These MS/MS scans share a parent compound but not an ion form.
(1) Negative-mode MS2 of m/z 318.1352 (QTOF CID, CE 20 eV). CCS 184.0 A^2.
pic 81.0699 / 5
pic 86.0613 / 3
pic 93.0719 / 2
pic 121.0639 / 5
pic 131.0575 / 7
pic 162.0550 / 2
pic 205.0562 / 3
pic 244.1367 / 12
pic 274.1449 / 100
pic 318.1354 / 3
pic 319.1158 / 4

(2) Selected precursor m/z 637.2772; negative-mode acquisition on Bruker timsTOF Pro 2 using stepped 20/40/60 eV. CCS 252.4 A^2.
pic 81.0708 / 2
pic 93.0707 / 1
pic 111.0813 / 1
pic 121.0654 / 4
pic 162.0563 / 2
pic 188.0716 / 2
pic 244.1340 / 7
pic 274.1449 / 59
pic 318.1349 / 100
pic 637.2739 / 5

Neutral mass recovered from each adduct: 319.1425 from 318.1352 as [M-H]-, 319.1422 from 637.2772 as [2M-H]-.
Formula	C17H21NO5
Fragments	from the [M-H]- precursor, 274.1449 C16H20NO3-; 244.1367 C15H18NO2-; 81.0699 C6H9-
Smiles	COc1cc(CNC(=O)C2CC23CCOCC3)ccc1C(=O)O
